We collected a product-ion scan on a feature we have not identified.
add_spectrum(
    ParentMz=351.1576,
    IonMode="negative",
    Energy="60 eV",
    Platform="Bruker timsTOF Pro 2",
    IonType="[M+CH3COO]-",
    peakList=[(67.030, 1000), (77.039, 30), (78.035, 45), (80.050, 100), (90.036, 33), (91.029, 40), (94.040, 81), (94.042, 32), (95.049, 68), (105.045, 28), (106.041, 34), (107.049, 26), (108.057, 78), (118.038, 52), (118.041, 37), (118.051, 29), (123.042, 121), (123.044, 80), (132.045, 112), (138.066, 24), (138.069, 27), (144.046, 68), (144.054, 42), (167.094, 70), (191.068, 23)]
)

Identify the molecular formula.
C15H20N2O4
Suggested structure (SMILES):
CC(NC(=O)N1CCOCC1)c1ccc2c(c1)OCCO2
What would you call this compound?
N-[1-(2,3-dihydro-1,4-benzodioxin-6-yl)ethyl]morpholine-4-carboxamide
